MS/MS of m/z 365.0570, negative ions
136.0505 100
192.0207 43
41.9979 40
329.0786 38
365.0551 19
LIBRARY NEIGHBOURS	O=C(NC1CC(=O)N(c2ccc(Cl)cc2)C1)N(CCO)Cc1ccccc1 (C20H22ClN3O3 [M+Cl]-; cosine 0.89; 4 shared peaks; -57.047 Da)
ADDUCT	[M+Cl]-
NEUTRAL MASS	330.0884
FORMULA	C16H15ClN4O2
FRAGMENTS	329.0786 C16H14ClN4O2-, 136.0505 C6H6N3O-, 41.9979 CNO-
NEUTRAL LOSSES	ClH (hydrogen chloride) to 329.0786
GROUPS	lactam; urea; benzene ring; pyridine; aryl chloride
SMILES	O=C(Nc1cccnc1)NC1CC(=O)N(c2ccc(Cl)cc2)C1
INSTRUMENT	Orbitrap ID-X
COLLISION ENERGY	15% (normalized)
